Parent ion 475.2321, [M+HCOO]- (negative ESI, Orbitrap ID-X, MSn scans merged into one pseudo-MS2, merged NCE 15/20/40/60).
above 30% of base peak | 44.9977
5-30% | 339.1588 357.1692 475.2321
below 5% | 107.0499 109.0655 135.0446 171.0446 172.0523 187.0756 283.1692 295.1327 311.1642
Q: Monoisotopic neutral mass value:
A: 430.2355
Q: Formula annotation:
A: C25H34O6
Q: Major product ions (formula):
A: 357.1692 C21H25O5-; 339.1588 C21H23O4-; 44.9977 CHO2-
Q: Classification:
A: Steroids and steroid derivatives / Hydroxysteroids
Q: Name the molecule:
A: budesonide
Q: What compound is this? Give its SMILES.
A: CCCC1OC2CC3C4CCC5=CC(=O)C=CC5(C)C4C(O)CC3(C)C2(C(=O)CO)O1
